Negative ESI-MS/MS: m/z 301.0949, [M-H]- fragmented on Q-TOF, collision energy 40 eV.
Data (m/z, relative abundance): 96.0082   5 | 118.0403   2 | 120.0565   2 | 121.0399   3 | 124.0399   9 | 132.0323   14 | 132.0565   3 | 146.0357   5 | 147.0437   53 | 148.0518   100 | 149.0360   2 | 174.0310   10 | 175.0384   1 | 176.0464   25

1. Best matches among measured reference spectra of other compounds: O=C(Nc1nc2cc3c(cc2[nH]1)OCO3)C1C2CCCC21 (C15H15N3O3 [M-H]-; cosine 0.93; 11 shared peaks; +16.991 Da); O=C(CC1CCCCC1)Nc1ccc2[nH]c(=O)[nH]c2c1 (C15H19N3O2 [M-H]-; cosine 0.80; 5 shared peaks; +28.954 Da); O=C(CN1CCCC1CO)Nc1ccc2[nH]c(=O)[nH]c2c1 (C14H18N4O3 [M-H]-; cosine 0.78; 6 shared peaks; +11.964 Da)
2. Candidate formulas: C15H10N8 (-2.2 ppm), C14H14N4O4 (+2.2 ppm), C8H23N4O2PS2 (+7.2 ppm), C10H20ClFN2O5 (-7.6 ppm), C8H19ClN4O6 (+9.5 ppm); 48 CHNOPSFCl formulas within 10 ppm
3. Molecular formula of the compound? C14H14N4O4
4. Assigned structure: NC(=O)C1CCC1C(=O)Nc1nc2cc3c(cc2[nH]1)OCO3
